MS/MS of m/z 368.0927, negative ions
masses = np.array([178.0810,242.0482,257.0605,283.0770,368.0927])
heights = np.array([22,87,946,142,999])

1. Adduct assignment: [M-H]-
2. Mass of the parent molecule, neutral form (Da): 369.0995
3. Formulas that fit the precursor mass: C15H19N3O6S (+1.4 ppm), C18H18F3NO2S (-2.9 ppm), C20H16FNO5 (-3.5 ppm), C13H16FN7O3S (-5.3 ppm), C11H20F4NO6P (+9.6 ppm); 122 CHNOPSFCl formulas within 10 ppm
4. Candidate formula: C15H19N3O6S
5. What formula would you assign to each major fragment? 283.0770 C12H15N2O4S-; 257.0605 C10H13N2O4S-; 242.0482 C10H12NO4S-
6. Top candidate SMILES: COc1ccc(S(=O)(=O)NC2CC(=O)N(C)C2=O)cc1C(=O)N(C)C
7. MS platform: Bruker timsTOF Pro 2
8. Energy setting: 20 eV
9. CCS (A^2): 186.1
